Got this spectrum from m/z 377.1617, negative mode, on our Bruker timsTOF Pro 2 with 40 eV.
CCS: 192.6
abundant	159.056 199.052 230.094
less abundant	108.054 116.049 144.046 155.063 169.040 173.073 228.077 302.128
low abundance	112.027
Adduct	[M-H]-
Neutral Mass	378.1692
Formula	C21H22N4O3
Rdbe	13
Smiles	CNC(=O)CN(Cc1ccccc1)C(=O)CNC(=O)c1cccc2[nH]ccc12
